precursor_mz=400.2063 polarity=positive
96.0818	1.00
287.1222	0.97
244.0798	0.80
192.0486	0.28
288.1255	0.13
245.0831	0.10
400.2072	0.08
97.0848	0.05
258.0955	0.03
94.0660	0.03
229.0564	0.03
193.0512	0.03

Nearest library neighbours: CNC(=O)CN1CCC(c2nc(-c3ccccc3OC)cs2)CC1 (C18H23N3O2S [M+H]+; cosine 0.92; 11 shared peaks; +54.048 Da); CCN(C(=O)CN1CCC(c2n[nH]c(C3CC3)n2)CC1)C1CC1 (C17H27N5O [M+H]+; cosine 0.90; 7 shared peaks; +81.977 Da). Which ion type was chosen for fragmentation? [M+H]+. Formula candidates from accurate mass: C14H31ClFN7OS (+1.7 ppm), C22H29N3O2S (+2.4 ppm), C12H31ClN9O2P (-9.2 ppm); 76 CHNOPSFCl formulas within 10 ppm. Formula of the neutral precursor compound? C22H29N3O2S. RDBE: 10. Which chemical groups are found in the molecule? amide; methoxy; tertiary amine; benzene ring; piperidine; thiazole. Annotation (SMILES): C1CCCC1NC(=O)CN1CCC(c2nc(-c3ccccc3OC)cs2)CC1. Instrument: Bruker timsTOF Pro 2. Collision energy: 40 eV. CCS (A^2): 194.8.
